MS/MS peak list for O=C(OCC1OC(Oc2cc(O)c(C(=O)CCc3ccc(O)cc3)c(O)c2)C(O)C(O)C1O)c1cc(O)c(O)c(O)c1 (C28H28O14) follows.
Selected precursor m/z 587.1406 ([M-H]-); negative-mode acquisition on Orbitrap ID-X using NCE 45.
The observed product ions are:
123.0449 -- 9; 125.0241 -- 41; 167.0347 -- 100; 169.0139 -- 70; 191.0348 -- 10;
211.0240 -- 14; 273.0756 -- 62; 313.0552 -- 33
